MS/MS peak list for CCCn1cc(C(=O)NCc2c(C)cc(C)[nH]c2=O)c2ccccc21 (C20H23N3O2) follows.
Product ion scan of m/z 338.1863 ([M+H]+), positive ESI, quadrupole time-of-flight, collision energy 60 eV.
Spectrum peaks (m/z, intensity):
89.0392|6% / 93.0579|11% C6H7N+ / 108.0815|17% C7H10N+ / 116.0502|38% C8H6N+ / 118.0649|2% C8H8N+ / 136.0765|22% C8H10NO+ / 144.0451|100% C9H6NO+ / 186.0923|16% C12H12NO+
Collision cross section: 186.8
